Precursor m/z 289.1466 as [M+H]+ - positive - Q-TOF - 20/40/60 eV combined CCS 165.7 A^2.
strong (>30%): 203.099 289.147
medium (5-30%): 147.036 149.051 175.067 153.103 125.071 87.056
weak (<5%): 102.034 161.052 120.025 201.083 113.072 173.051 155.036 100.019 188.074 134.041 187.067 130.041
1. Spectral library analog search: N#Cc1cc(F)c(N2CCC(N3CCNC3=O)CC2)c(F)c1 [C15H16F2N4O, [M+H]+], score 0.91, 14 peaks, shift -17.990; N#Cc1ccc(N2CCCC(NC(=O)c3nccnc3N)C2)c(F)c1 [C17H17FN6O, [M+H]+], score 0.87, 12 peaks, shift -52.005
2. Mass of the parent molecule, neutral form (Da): 288.1386
3. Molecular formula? C15H17FN4O
4. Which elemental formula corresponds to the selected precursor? C15H18FN4O+
5. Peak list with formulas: 203.099 C12H12FN2+, 175.067 C10H8FN2+, 153.103 C8H13N2O+, 149.051 C8H6FN2+, 147.036 C8H4FN2+, 125.071 C6H9N2O+, 102.034 C7H4N+, 87.056 C3H7N2O+
6. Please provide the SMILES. N#Cc1ccc(N2CCC(N3CCNC3=O)CC2)c(F)c1
7. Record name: 3-fluoro-4-[4-(2-oxoimidazolidin-1-yl)piperidin-1-yl]benzonitrile
